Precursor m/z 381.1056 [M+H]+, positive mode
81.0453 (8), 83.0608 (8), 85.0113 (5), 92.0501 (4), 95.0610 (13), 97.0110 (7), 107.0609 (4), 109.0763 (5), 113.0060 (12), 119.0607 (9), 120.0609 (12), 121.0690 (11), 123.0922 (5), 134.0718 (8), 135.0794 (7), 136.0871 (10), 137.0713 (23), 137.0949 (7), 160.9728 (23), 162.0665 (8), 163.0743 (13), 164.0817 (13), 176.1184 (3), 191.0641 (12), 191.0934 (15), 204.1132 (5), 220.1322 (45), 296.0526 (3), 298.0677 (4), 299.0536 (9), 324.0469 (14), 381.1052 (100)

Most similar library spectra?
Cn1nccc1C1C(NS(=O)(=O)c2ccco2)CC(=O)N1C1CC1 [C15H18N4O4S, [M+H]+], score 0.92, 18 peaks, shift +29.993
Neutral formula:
C16H20N4O3S2
Which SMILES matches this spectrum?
Cc1csc(S(=O)(=O)NC2CC(=O)N(C3CC3)C2c2ccnn2C)c1
MS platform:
Bruker timsTOF Pro 2
Collision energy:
20/40/60 eV combined
CCS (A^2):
189.1
